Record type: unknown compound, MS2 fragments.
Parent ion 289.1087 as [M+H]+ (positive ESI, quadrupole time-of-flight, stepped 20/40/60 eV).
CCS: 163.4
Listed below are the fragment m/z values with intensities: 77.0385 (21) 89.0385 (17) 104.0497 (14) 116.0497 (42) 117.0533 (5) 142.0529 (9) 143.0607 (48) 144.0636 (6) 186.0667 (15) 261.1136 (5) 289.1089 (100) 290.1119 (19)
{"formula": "C17H12N4O", "smiles": "c1cccc(-c2nnc3c4cccc(C)c4ncn3c2=O)c1"}
